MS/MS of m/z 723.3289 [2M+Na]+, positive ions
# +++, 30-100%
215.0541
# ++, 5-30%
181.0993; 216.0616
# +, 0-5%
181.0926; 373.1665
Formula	C15H22N6O4
Fragments	215.0541 C8H8N4NaO2+
Smiles	CCOC(=O)N1CCN(Cc2nc3c([nH]2)c(=O)n(C)c(=O)n3C)CC1
Name	ethyl 4-[(1,3-dimethyl-2,6-dioxo-2,3,6,7-tetrahydro-1H-purin-8-yl)methyl]piperazine-1-carboxylate
Instrument	Bruker timsTOF Pro 2
Collision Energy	60 eV
Ccs	256.2
